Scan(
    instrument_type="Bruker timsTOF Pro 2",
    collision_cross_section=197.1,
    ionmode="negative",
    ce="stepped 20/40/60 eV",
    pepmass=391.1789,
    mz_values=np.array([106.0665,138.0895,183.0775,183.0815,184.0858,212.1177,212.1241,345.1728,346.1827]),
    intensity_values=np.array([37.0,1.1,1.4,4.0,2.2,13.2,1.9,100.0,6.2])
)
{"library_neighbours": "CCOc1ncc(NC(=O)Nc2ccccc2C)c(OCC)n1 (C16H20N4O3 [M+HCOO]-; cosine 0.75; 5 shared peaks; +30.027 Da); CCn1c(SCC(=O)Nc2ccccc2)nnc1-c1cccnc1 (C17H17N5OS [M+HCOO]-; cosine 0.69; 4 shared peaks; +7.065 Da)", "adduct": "[M+HCOO]-", "formula": "C21H22N4O", "groups": "amide, benzene ring, imidazole", "smiles": "C(=O)(Nc1cccc(-c2cn3c(n2)CCCC3)c1)c1cc[nH]c1C1CC1", "name": "2-cyclopropyl-N-(3-{5H,6H,7H,8H-imidazo[1,2-a]pyridin-2-yl}phenyl)-1H-pyrrole-3-carboxamide"}
